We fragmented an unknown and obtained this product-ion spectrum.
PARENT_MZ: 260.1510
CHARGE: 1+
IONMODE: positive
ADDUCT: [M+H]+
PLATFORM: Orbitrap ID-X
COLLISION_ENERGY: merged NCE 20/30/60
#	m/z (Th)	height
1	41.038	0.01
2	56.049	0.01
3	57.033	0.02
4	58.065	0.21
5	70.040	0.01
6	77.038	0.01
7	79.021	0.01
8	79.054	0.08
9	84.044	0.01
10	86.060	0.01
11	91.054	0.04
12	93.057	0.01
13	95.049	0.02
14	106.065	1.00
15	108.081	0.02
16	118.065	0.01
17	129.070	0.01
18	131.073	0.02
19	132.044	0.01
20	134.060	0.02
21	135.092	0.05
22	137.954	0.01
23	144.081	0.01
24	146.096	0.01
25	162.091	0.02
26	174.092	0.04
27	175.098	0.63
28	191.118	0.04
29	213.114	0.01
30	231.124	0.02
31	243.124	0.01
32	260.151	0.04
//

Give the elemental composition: C13H17N5O. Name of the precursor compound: 3-amino-2-methyl-N-{3-[(1H-1,2,4-triazol-1-yl)methyl]phenyl}propanamide. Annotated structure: CC(CN)C(=O)Nc1cccc(Cn2cncn2)c1.
